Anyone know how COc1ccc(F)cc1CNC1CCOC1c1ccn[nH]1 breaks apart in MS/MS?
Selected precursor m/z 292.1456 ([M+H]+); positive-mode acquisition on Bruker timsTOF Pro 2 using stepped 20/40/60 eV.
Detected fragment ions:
Large: m/z 109.0458 [C7H6F+], 139.0565 [C8H8FO+]
Medium: m/z 83.0299 [C5H4F+], 111.0613 [C7H8F+], 137.0718, 248.1201 [C13H15FN3O+], 274.1357 [C15H17FN3O+], 292.1463 [C15H19FN3O2+]
Small: m/z 89.0392, 109.0770, 219.0937
